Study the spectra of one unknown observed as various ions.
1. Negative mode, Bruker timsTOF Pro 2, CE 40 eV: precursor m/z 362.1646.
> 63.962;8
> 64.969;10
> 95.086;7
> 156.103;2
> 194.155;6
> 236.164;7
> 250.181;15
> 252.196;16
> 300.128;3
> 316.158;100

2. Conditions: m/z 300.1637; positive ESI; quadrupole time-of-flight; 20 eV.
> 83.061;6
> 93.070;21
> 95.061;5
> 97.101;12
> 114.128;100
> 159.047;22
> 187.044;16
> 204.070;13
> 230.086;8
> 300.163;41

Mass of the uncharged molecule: 317.1664 from 362.1646 as [M+HCOO]-; 317.1670 from 300.1637 as [M+H-H2O]+.
Composition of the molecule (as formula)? C15H27NO4S. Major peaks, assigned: from the [M+HCOO]- precursor, 316.158 C15H26NO4S-, 252.196 C15H26NO2-, 250.181 C15H24NO2-, 64.969 HO2S-, 63.962 O2S-. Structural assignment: CC(C)C(NC(=O)C1CC12CCS(=O)(=O)CC2)C(C)(C)O.
